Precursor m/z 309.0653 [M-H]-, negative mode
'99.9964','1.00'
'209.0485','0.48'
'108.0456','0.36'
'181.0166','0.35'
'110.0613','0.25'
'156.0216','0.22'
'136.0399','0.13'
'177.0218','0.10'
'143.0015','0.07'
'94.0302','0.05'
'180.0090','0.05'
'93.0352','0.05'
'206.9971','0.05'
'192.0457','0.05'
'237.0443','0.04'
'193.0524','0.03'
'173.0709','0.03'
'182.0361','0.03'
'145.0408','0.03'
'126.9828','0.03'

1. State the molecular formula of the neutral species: C14H15ClN2O4
2. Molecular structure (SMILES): CCn1cc(Cl)cc1C(=O)NCc1cc(C(=O)O)c(C)o1
3. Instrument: Bruker timsTOF Pro 2
4. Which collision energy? 40 eV
5. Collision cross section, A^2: 185.4
